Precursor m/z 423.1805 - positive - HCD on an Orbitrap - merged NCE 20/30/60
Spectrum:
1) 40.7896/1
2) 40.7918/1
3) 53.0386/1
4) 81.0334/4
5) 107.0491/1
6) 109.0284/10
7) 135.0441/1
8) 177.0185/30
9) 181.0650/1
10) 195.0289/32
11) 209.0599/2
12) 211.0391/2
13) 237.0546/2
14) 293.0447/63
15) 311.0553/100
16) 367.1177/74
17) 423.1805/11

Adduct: [M+H]+
Neutral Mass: 422.1729
Candidate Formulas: C16H28FN4O6P (+0.4 ppm), C25H26O6 (+0.7 ppm), C17H24FN8O2P (-2.8 ppm); 91 CHNOPSFCl formulas within 5 ppm
Formula: C25H26O6
Class: Phenylpropanoids and polyketides > Isoflavonoids > Isoflavans
Np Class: Shikimates and Phenylpropanoids / Isoflavonoids / Isoflavones
Smiles: CC(C)=CCc1c(O)c(CC=C(C)C)c2occ(-c3ccc(O)cc3O)c(=O)c2c1O
Name: 8-prenylluteone
Main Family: Fabaceae
